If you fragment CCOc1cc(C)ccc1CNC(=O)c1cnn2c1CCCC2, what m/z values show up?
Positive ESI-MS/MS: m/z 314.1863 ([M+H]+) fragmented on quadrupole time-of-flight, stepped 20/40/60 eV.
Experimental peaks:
149.097|100 C10H13O+
149.071|85 C8H9N2O+
105.070|48 C8H9+
121.066|16 C8H9O+
77.039|13 C6H5+
121.102|10 C9H13+
79.055|9 C6H7+
103.055|9 C8H7+
91.055|5 C7H7+
121.040|3 C6H5N2O+
314.187|3 C18H24N3O2+
93.070|3 C7H9+
